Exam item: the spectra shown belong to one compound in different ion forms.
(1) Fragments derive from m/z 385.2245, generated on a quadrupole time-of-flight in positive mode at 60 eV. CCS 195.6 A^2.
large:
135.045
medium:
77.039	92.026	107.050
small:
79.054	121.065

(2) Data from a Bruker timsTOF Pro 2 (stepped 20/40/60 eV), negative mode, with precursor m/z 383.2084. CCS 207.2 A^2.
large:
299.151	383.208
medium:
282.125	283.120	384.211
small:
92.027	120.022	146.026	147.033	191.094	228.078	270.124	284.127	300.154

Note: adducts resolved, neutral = 384.2172 from 385.2245 as [M+H]+, 384.2157 from 383.2084 as [M-H]-.
{"formula": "C21H28N4O3", "fragments": "from the [M+H]+ precursor, 135.045 C8H7O2+, 107.050 C7H7O+, 92.026 C4H2N3+, 77.039 C6H5+", "smiles": "COc1ccc(C(=O)Nc2c[nH]nc2C2CCCN(C(=O)CC(C)C)C2)cc1", "name": "4-methoxy-N-{3-[1-(3-methylbutanoyl)piperidin-3-yl]-1H-pyrazol-4-yl}benzamide"}
